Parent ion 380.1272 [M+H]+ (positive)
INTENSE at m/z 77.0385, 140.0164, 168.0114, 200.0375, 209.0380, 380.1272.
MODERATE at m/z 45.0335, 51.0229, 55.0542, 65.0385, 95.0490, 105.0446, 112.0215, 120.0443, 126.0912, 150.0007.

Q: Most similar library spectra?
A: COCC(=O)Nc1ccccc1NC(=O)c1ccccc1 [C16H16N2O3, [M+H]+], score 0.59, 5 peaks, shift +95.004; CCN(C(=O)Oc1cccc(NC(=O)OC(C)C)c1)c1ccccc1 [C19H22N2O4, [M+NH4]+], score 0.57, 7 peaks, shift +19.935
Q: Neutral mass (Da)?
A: 379.1202
Q: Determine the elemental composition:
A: C17H21N3O5S
Q: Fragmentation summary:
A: 209.0380 C9H9N2O2S+, 200.0375 C8H10NO3S+, 168.0114 C7H6NO2S+, 140.0164 C6H6NOS+, 77.0385 C6H5+
Q: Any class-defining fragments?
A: 77.0385 = phenyl
Q: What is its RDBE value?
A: 9
Q: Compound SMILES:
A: COC(=O)CN1N=C(C(=O)N2CCCCCC2)S(=O)(=O)c2ccccc21
Q: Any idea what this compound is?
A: METHYL [3-(1-AZEPANYLCARBONYL)-4,4-DIOXIDO-1H-4,1,2-BENZOTHIADIAZIN-1-YL]ACETATE
Q: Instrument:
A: Orbitrap ID-X, MSn scans merged into one pseudo-MS2
Q: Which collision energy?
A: NCE 20/30/40/60 merged
